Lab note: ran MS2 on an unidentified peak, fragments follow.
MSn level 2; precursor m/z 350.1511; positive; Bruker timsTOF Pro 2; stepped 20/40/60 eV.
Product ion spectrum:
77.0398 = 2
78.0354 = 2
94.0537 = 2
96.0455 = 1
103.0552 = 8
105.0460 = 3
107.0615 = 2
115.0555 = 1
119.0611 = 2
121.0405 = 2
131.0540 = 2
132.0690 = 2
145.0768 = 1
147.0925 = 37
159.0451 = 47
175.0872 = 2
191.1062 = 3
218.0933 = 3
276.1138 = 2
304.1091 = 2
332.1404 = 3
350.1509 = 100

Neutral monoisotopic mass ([M+H]+): 350.1511 - 1.0073 = 349.1438 Da
10 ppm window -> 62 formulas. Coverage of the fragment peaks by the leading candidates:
C15H22F3N3OS +0.7 ppm, 100%
C13H19N9OS +1.4 ppm, 99%
C20H19N3O3 +3.4 ppm, 98%
Candidate C20H19N3O3 preferred (+3.4 ppm, RDBE 13); candidates such as C15H22F3N3OS achieve the same coverage only with more heteroatom kinds.
My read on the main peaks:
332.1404 C20H18N3O2+, loss of water (H2O)
159.0451 C10H7O2+, loss of C10H13N3O
147.0925 C9H11N2+, loss of C11H9NO3
105.0460 C6H5N2+, loss of C14H15NO3
103.0552 C8H7+, loss of C12H13N3O3
Cleaved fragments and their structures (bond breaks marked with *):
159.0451 *C(=O)c1oc2ccccc2c1C
105.0460 *CN(*)c1cccnc1
Result: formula C20H19N3O3, SMILES Cc1c(C(=O)NC2CCCN(c3cccnc3)C2=O)oc2ccccc12
